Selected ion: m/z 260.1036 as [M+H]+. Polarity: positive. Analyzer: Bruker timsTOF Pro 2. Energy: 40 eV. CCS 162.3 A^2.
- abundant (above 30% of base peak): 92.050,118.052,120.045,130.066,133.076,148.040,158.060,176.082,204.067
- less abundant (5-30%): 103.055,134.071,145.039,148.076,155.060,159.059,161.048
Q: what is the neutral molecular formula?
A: C13H13N3O3
Q: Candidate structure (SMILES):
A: Cc1nnc(-c2cccc(NC(=O)C3(O)CC3)c2)o1
